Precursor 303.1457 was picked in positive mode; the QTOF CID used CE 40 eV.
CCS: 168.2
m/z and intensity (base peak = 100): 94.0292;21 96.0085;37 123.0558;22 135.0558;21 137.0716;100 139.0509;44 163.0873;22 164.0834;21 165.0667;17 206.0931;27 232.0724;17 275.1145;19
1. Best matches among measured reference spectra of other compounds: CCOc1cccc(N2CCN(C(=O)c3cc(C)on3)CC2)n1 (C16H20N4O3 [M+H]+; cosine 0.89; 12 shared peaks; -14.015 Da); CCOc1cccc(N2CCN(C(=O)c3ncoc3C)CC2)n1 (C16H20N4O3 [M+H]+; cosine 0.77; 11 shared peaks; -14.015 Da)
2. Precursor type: [M+H]+
3. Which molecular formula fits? C15H18N4O3
4. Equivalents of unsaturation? 9
5. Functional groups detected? amide; pyridine; piperazine
6. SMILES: O(CC)c1cccc(N2CCN(C(=O)c3ccon3)CC2)n1
